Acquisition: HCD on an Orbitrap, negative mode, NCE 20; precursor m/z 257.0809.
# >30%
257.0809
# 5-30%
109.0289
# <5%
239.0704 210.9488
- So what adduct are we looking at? [M-H]-
- Molecular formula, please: C15H14O4
- Can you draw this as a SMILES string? CC(C(=O)c1ccc(O)cc1O)c1ccc(O)cc1
- Exam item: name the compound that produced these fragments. O-Desmethylangolensin
